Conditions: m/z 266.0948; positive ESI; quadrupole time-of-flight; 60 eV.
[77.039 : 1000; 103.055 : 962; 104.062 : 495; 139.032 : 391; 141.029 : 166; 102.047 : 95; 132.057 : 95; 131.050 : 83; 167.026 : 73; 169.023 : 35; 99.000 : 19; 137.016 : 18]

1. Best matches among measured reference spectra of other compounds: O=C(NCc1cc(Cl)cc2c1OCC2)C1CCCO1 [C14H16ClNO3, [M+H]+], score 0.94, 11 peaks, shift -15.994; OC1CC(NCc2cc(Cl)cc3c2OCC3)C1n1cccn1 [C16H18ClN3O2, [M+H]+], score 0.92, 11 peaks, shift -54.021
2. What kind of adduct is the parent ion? [M+H]+
3. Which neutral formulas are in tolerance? C10H17FNO4P (-1.5 ppm), C14H16ClNO2 (+2.1 ppm), C13H16NO3P (+2.8 ppm), C8H11N9S (+6.5 ppm); 25 CHNOPSFCl formulas within 10 ppm
4. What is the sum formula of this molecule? C14H16ClNO2
5. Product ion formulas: 104.062 C8H8+; 103.055 C8H7+; 77.039 C6H5+
6. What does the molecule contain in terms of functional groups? amide; benzene ring; aryl chloride
7. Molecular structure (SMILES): O=C(NCc1cc(Cl)cc2c1OCC2)C1CCC1
8. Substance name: N-[(5-chloro-2,3-dihydro-1-benzofuran-7-yl)methyl]cyclobutanecarboxamide
